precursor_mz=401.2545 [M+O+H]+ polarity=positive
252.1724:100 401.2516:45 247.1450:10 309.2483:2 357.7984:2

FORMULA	C22H32N4O2
FRAGMENTS	252.1724 C13H22N3O2+, 247.1450 C14H19N2O2+
NAME	3-oxo-N-[2-(1,2,3,4-tetrahydroisoquinolin-2-yl)butyl]-decahydroquinoxaline-1-carboxamide
SMILES	C(C)C(CNC(=O)N1CC(=O)NC2CCCCC21)N1CCc2ccccc2C1
INSTRUMENT	Bruker timsTOF Pro 2
COLLISION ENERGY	20 eV
CCS	276.2
